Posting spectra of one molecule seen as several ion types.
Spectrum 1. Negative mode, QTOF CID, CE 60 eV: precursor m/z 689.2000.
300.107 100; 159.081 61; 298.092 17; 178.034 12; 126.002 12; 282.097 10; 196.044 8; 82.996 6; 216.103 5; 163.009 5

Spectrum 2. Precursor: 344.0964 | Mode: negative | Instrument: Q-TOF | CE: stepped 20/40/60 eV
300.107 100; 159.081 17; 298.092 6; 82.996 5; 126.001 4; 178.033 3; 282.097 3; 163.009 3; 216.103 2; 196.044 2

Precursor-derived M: 345.1036 from 689.2000 as [2M-H]-; 345.1037 from 344.0964 as [M-H]-.
{"formula": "C18H19NO4S", "fragments": "from the [2M-H]- precursor, 300.107 C17H18NO2S-; 298.092 C17H16NO2S-; 178.034 C9H8NOS-; 159.081 C11H11O-; 126.002 C5H4NOS-", "smiles": "C(=O)(O)c1cc(C(=O)NCC2(CO)CCC2c2ccccc2)cs1"}
